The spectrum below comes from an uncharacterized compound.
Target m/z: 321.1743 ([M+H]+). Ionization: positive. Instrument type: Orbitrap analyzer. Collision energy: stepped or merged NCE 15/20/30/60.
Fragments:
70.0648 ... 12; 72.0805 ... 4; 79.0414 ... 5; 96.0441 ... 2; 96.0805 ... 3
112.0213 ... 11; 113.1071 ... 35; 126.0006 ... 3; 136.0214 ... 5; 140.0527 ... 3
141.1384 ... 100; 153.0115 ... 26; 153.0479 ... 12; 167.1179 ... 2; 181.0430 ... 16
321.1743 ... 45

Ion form [M+H]+; neutral M computed as 321.1743 - 1.0073 = 320.1670.
We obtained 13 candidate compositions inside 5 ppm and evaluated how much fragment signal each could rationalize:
C16H24N4OS -0.2 ppm, 100%
C15H26ClFN2O2 +1.1 ppm, 79%
C13H22F2N4O3 +3.2 ppm, 68%
C13H25FN4O2S -3.8 ppm, 80%
C9H21FN10S +4.6 ppm, 80%
Peak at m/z 153.0115: consistent with C6H5N2OS+ from C16H24N4OS, impossible for C9H21FN10S.
Of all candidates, C16H24N4OS explains the product ions best (-0.2 ppm, RDBE 7).
So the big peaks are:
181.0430 C8H9N2OS+, loss of C8H16N2
153.0479 C7H9N2S+, loss of C9H16N2O
153.0115 C6H5N2OS+, loss of C10H20N2
141.1384 C8H17N2+, loss of C8H8N2OS
136.0214 C7H6NS+, loss of C9H19N3O
113.1071 C6H13N2+, loss of C10H12N2OS
70.0648 C4H8N+, loss of C12H17N3OS; pyrrolinium (proline/pyrrolidine immonium)
Which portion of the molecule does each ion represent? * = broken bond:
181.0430 *C(=O)c1c(C)nsc1NC1CC1
153.0479 *c1c(C)nsc1NC1CC1
141.1384 *N1CCC(N2CCCC2)C1
70.0648 *N1CCCC1
Structure: Cc1nsc(NC2CC2)c1C(=O)N1CCC(N2CCCC2)C1 (C16H24N4OS).
